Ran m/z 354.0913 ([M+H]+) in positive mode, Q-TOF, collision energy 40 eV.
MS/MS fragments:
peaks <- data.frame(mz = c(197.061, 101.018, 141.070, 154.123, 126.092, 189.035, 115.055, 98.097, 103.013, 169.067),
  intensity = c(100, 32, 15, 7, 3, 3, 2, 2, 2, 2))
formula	C18H15N3O3S
smiles	O=C(CNC(=O)c1ccc(Oc2ccccc2)cc1)Nc1nccs1
